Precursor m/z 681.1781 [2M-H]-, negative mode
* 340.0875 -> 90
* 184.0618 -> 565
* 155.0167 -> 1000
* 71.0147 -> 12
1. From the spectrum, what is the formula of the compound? C15H19NO6S
2. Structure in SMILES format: Cc1ccc(S(=O)(=O)CCC(=O)N2CCOCC2C(=O)O)cc1
3. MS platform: Bruker timsTOF Pro 2
4. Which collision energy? 40 eV
5. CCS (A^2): 238.2
